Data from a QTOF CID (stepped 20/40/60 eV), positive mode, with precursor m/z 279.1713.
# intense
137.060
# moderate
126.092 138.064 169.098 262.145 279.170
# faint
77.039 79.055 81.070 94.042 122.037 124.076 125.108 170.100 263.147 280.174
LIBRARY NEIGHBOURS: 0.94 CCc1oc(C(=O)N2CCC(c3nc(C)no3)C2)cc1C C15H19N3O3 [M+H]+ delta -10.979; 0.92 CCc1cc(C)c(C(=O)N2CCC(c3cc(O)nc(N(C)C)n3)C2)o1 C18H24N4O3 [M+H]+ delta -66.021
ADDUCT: [M+H]+
CANDIDATE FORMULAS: C15H22N2O3 (+3.5 ppm), C9H23N6O2P (+7.2 ppm), C12H26N2O3S (-8.6 ppm); 14 CHNOPSFCl formulas within 10 ppm
FORMULA: C15H22N2O3
FRAGMENTS: 262.145 C15H20NO3+; 169.098 C8H13N2O2+; 137.060 C8H9O2+; 126.092 C7H12NO+; 125.108 C7H13N2+
NEUTRAL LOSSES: H3N (ammonia) to 262.145
SMILES: CCc1cc(C)c(C(=O)N2CCCC(CC(N)=O)C2)o1
